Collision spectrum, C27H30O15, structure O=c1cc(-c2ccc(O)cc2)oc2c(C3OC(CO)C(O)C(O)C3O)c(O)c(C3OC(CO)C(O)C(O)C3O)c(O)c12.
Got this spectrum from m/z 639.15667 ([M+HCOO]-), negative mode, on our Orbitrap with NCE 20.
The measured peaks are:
239.03448 11 C14H7O4-
293.04376 6 C17H9O5-
413.08594 85 C21H17O9-
413.14914 4
593.14941 100 C27H29O15-
